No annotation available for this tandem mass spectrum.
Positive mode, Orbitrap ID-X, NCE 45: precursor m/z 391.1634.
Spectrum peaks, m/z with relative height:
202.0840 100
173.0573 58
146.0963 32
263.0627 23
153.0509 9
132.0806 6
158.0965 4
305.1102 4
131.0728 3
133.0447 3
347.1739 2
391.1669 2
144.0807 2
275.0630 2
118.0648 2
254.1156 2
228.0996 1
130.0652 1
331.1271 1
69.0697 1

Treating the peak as [M+H]+ leaves a neutral of 391.1634 - 1.0073 = 390.1561 Da.
Elemental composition C21H21F3N2O2 (+1.6 ppm, RDBE 11), picked from 63 formulas within 5 ppm.
Explained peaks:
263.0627 C13H9F2N2O2+, loss of C8H13F
202.0840 C10H11F3N+, loss of C11H11NO2
173.0573 C9H8F3+, loss of C12H14N2O2
153.0509 C9H7F2+, loss of C12H15FN2O2
146.0963 C10H12N+, loss of C11H10F3NO2
For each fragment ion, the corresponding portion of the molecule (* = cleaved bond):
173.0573 *CCc1ccc(C(F)(F)F)cc1
So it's O=C1Nc2ccccc2C2(CCN(CCc3ccc(C(F)(F)F)cc3)CC2)O1, which fits C21H21F3N2O2.
Class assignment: Organoheterocyclic compounds > Benzoxazines
